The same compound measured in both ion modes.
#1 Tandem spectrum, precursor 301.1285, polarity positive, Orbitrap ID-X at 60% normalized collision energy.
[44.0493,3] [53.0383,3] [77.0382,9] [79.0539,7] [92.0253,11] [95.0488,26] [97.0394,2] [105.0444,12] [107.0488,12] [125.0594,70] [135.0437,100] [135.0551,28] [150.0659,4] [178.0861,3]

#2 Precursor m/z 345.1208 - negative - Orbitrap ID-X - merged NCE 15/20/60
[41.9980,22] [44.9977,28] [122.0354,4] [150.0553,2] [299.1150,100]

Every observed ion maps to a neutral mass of 300.1212 from 301.1285 as [M+H]+; 300.1226 from 345.1208 as [M+HCOO]-.
Anyone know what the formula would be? C15H16N4O3. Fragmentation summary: from the [M+HCOO]- precursor, 299.1150 C15H15N4O3-, 122.0354 C5H4N3O-, 41.9980 CNO-. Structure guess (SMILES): COc1cccc(C(=O)NCCNC(=O)c2cnccn2)c1.
